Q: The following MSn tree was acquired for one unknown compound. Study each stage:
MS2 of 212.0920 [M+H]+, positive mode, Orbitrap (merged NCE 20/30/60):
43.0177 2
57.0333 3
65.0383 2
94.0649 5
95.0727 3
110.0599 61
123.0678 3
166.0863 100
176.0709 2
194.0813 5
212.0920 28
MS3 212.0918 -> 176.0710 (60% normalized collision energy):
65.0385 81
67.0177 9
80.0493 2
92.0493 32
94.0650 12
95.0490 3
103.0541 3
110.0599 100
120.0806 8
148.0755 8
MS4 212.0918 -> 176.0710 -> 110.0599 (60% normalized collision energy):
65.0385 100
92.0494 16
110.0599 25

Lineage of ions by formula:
C10H14NO4+ -(H4O2)-> C10H10NO2+ -(C4H2O)-> C6H8NO+
FORMULA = C10H13NO4
SMILES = Cc1ccn(CC(C)(O)C(=O)O)c(=O)c1
